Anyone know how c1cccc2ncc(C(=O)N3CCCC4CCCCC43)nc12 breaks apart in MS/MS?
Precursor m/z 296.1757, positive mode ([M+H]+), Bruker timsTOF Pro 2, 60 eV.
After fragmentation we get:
strong (>30%): 129.0456 102.0348
medium (5-30%): 130.0407 81.0713 79.0554
weak (<5%): 75.0242 74.0167
